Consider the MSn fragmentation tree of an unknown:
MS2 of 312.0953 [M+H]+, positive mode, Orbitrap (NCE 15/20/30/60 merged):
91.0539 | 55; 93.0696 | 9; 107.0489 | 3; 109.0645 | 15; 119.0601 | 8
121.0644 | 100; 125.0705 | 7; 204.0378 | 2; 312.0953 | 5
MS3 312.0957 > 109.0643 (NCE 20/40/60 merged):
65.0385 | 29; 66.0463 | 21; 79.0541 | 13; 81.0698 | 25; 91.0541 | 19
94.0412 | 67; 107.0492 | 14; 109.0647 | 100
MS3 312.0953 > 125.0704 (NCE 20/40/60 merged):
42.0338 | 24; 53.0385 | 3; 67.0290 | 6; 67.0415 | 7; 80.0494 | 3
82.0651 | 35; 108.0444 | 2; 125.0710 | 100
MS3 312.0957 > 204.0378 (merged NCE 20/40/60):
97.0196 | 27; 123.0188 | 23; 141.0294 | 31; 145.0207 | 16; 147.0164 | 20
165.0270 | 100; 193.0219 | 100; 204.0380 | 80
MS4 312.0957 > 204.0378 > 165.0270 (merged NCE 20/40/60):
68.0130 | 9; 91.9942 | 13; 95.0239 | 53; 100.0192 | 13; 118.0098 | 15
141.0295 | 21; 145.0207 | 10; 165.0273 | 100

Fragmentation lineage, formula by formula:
C14H13F3N3O2+ -(C7H4F3N3O)-> C7H9O+
C14H13F3N3O2+ -(C7H8O)-> C7H5F3N3O+ -(C2HN)-> C5H4F3N2O+
MolecularFormula:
C14H12F3N3O2
Identify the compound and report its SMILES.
COc1ccccc1CNC(=O)c1nccc(C(F)(F)F)n1
